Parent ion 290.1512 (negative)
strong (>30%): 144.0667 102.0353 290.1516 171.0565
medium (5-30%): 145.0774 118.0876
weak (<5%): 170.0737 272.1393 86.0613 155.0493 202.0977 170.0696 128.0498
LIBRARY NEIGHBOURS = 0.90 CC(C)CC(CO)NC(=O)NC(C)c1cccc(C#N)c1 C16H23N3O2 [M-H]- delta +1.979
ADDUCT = [M-H]-
FORMULA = C15H21N3O3
FRAGMENTS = 272.1393 C15H18N3O2-, 171.0565 C10H7N2O-, 170.0737 C10H8N3-, 145.0774 C9H9N2-, 144.0667 C6H10NO3-, 118.0876 C5H12NO2-, 102.0353 C7H4N-
NEUTRAL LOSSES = H2O (water) to 272.1393
GROUPS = alcohol, methoxy, nitrile, urea, benzene ring
SMILES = C(NC(=O)NC(C)c1cccc(C#N)c1)C(C)(O)COC
NAME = 1-[1-(3-cyanophenyl)ethyl]-3-(2-hydroxy-3-methoxy-2-methylpropyl)urea
INSTRUMENT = Bruker timsTOF Pro 2
COLLISION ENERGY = stepped 20/40/60 eV
CCS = 173.7
